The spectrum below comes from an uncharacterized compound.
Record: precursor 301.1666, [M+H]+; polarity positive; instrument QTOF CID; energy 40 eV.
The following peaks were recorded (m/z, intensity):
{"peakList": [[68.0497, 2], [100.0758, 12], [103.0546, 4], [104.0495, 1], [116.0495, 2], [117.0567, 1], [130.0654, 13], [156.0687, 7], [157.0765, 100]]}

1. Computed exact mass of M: 300.1586
2. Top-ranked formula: C16H20N4O2
3. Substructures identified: amide, methoxy, tertiary amine, benzene ring, pyrrolidine, imidazole
4. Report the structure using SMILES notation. COC1CC(C(N)=O)N(Cc2nccn2-c2ccccc2)C1
